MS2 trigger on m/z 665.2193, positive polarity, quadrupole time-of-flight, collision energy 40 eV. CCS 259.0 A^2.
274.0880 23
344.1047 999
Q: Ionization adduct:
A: [2M+Na]+
Q: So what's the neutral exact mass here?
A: 321.1147
Q: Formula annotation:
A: C15H19N3O3S
Q: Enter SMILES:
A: CCc1sc(C(=O)NC2(c3ncon3)CCOCC2)cc1C
Q: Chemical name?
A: 5-ethyl-4-methyl-N-[4-(1,2,4-oxadiazol-3-yl)oxan-4-yl]thiophene-2-carboxamide
